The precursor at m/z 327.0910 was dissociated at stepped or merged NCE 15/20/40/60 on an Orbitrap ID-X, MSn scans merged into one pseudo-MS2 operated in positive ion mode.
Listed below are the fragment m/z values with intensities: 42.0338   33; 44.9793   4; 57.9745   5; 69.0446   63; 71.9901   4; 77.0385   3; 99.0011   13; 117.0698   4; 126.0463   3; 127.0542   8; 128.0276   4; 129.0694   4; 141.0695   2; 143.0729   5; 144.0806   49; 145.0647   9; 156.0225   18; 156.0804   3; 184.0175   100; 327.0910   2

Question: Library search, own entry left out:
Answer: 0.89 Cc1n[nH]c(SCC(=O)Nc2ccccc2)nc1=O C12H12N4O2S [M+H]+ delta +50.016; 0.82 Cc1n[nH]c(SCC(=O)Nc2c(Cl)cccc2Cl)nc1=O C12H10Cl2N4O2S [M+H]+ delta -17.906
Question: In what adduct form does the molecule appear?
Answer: [M+H]+
Question: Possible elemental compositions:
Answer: C16H14N4O2S (-0.1 ppm), C15H16ClFN2O3 (+1.2 ppm), C13H12F2N4O4 (+3.3 ppm), C15H18O6S (+4.0 ppm); 39 CHNOPSFCl formulas within 5 ppm
Question: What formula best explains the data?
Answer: C16H14N4O2S
Question: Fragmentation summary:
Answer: 184.0175 C6H6N3O2S+, 156.0225 C5H6N3OS+, 144.0806 C10H10N+, 143.0729 C10H9N+, 128.0276 C4H6N3S+, 127.0542 C10H7+, 57.9745 CNS+, 42.0338 C2H4N+
Question: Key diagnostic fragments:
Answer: 77.0385 = phenyl
Question: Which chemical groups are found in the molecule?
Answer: amide, thioether, benzene ring
Question: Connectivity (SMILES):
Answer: Cc1n[nH]c(SCC(=O)Nc2ccc3ccccc3c2)nc1=O
